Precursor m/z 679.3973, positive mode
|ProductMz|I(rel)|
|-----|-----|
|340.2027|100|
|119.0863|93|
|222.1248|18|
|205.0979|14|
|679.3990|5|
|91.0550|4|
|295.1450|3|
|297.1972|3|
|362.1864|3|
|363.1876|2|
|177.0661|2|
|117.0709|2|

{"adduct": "[2M+H]+", "formula": "C20H25N3O2", "fragments": "340.2027 C20H26N3O2+; 222.1248 C11H16N3O2+; 119.0863 C9H11+", "name": "N-ethyl-3-[({[(4-ethylphenyl)methyl]carbamoyl}amino)methyl]benzamide", "smiles": "CCNC(=O)c1cccc(CNC(=O)NCc2ccc(CC)cc2)c1", "instrument": "Bruker timsTOF Pro 2", "collision_energy": "stepped 20/40/60 eV", "ccs": "254.4"}
